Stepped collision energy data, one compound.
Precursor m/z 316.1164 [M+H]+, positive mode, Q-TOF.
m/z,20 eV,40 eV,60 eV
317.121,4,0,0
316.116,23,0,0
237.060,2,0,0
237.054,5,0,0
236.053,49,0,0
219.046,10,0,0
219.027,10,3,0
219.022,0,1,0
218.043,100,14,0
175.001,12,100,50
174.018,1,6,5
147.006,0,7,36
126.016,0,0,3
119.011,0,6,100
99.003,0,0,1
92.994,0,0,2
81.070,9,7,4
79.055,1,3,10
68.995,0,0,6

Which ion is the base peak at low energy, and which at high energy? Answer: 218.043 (C9H7F3NO2+) and 119.011 (C5H2F3+), respectively.
Candidate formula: C15H16F3NO3. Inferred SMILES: O1CCN(C(=O)c2cc(F)c(F)c(O)c2F)C2(CCCC2)C1. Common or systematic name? 2,3,6-trifluoro-5-{9-oxa-6-azaspiro[4.5]decane-6-carbonyl}phenol.
